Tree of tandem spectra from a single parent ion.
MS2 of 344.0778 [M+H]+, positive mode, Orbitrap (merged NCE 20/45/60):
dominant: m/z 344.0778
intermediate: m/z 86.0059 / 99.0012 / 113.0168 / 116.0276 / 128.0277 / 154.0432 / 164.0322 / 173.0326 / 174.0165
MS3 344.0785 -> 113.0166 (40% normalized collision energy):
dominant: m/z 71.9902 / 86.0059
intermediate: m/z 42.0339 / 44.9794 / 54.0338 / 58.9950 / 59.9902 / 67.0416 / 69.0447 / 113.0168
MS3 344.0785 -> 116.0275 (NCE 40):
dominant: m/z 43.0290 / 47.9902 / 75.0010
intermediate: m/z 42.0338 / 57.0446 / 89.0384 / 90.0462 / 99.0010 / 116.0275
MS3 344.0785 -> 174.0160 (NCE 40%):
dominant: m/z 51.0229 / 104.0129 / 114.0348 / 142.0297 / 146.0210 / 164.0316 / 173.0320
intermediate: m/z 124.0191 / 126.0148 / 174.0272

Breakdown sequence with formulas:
C13H13F3N5OS+ -(C9H8F3N3O)-> C4H5N2S+
C13H13F3N5OS+ -(C10H7F3N2O)-> C3H6N3S+
C13H13F3N5OS+ -(C6H10N4S)-> C7H3F3NO+
Q: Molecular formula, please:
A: C13H12F3N5OS
Q: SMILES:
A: Cc1nnc(N2CC(NC(=O)c3ccc(C(F)(F)F)nc3)C2)s1
